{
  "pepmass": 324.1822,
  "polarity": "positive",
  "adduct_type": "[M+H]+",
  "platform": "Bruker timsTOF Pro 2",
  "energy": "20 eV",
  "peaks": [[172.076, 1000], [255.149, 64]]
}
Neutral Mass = 323.1746
Formula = C18H21N5O
Fragments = 255.149 C16H19N2O+, 172.076 C11H10NO+
Groups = amide, benzene ring, indole, pyrrolidine
Smiles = CCn1cc(C(=O)N2CCCC2Cn2ccnn2)c2ccccc21
